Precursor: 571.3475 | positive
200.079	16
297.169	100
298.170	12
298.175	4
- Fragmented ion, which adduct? [2M+Na]+
- Composition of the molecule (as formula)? C15H22N4O
- Functional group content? urea; imidazole
- Connectivity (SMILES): C=CCN(CC=C)C(=O)NCc1cn2c(n1)CCCC2
- Which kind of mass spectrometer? Bruker timsTOF Pro 2
- Which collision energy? 40 eV
- Collision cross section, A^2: 239.0
